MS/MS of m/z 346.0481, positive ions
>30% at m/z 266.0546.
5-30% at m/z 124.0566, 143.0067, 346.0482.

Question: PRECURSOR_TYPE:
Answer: [M+H]+
Question: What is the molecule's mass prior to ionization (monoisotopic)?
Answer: 345.0402
Question: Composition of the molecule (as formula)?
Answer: C15H14ClF2NO2S
Question: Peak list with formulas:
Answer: 266.0546 C14H11ClF2N+
Question: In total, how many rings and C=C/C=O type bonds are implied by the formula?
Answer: 8
Question: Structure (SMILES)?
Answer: c1c(Cl)ccc(F)c1CNc1ccc(F)cc1CS(C)(=O)=O
Question: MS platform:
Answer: Bruker timsTOF Pro 2
Question: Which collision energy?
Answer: 20 eV
Question: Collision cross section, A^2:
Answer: 172.0
